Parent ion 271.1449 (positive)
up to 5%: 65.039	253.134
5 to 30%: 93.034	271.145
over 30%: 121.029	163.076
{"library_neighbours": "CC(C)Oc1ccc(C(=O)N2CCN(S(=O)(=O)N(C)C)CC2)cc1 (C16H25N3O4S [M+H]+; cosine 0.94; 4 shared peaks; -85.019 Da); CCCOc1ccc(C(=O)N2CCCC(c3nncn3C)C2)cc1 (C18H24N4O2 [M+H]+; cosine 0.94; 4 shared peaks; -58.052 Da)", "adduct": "[M+H]+", "neutral_mass": "270.1368", "formula": "C16H18N2O2", "fragments": "163.076 C10H11O2+, 121.029 C7H5O2+, 93.034 C6H5O+", "smiles": "CC(C)Oc1ccc(C(=O)NCc2ccccn2)cc1", "instrument": "Bruker timsTOF Pro 2", "collision_energy": "stepped 20/40/60 eV", "ccs": "169.2"}
